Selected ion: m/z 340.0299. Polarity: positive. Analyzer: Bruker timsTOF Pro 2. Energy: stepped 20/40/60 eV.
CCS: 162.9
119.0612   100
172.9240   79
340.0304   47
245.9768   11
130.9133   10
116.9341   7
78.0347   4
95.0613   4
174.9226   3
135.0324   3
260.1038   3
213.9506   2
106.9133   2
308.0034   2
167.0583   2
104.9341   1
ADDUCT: [M+H]+
FORMULA: C13H14BrN3O3
GROUPS: amide, methoxy, pyrrolidine, furan, imidazole, aryl bromide
SMILES: COC1CC(c2ncc[nH]2)N(C(=O)c2ccoc2Br)C1
NAME: 2-[(4R)-1-(2-bromofuran-3-carbonyl)-4-methoxypyrrolidin-2-yl]-1H-imidazole
